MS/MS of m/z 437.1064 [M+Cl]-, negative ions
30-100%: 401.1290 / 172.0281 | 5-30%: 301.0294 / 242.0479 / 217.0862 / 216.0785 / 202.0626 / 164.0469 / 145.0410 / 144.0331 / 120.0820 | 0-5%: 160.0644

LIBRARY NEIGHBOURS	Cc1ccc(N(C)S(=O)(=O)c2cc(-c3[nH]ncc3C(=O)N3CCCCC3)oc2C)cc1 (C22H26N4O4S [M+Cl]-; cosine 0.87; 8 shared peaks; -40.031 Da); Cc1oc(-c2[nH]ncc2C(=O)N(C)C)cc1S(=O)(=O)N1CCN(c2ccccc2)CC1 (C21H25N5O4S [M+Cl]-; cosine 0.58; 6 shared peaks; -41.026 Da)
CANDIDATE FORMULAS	C16H29ClF2N2OS2 (-2.0 ppm), C16H20F6N2O3 (-2.0 ppm), C19H22N4O4S (+2.0 ppm), C15H30O8S2 (-3.0 ppm), C25H23O3P (-3.7 ppm); 81 CHNOPSFCl formulas within 5 ppm
FORMULA	C19H22N4O4S
GROUPS	amide; aniline nitrogen; sulfonamide; benzene ring; furan; pyrazole
SMILES	CCN(c1ccccc1)S(=O)(=O)c1cc(-c2[nH]ncc2C(=O)N(C)C)oc1C
NAME	5-{4-[ETHYL(PHENYL)SULFAMOYL]-5-METHYLFURAN-2-YL}-N,N-DIMETHYL-1H-PYRAZOLE-4-CARBOXAMIDE
INSTRUMENT	Orbitrap ID-X
COLLISION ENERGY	merged NCE 15/20/60
